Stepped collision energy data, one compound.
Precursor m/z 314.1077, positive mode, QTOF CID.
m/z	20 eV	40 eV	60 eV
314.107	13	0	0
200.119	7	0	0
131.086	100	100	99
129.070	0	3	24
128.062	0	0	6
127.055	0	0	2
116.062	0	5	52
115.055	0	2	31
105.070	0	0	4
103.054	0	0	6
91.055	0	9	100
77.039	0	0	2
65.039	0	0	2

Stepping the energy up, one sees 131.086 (C10H11+) lose its lead to 91.055 (C7H7+).
- What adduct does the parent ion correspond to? [M+H]+
- List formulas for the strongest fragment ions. 131.086 C10H11+; 129.070 C10H9+; 116.062 C9H8+; 115.055 C9H7+; 91.055 C7H7+
- Anyone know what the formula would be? C15H15N5OS
- Resolved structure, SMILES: c1ncn(Cc2nnc(SCc3ccc4c(c3)CCC4)o2)n1
